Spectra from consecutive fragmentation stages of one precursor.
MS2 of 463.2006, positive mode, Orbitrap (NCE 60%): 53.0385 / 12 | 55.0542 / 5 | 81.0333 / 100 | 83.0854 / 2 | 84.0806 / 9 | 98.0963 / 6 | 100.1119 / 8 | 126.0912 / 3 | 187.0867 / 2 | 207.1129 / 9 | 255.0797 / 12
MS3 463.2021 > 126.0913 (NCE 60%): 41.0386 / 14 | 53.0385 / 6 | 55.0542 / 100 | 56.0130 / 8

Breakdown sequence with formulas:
C22H31N4O5S+ -(C15H19N3O4S)-> C7H12NO+
Question: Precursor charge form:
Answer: [M+H]+
Question: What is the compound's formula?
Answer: C22H30N4O5S
Question: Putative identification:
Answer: 1-{[5-(AZEPANE-1-CARBONYL)-1H-PYRROL-3-YL]SULFONYL}-N-[(FURAN-2-YL)METHYL]PIPERIDINE-3-CARBOXAMIDE
Question: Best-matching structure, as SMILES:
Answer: O=C(NCc1ccco1)C1CCCN(S(=O)(=O)c2c[nH]c(C(=O)N3CCCCCC3)c2)C1
